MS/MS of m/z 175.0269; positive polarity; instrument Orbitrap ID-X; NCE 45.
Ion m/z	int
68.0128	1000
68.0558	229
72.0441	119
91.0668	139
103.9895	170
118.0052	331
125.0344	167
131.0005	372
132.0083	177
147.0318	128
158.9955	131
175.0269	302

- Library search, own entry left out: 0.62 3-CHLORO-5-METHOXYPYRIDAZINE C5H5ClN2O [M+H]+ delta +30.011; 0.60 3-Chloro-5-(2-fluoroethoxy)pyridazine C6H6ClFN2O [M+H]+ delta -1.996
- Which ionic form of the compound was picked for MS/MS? [M+H]+
- Determine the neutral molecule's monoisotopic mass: 174.0196
- Elemental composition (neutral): C6H7ClN2O2
- Major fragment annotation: 158.9955 C5H4ClN2O2+; 147.0318 C5H8ClN2O+; 132.0083 C4H5ClN2O+; 131.0005 C4H4ClN2O+; 125.0344 C5H5N2O2+
- Molecule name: 6-CHLORO-3,4-DIMETHOXYPYRIDAZINE
- Best-matching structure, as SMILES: O(C)c1cc(Cl)nnc1OC
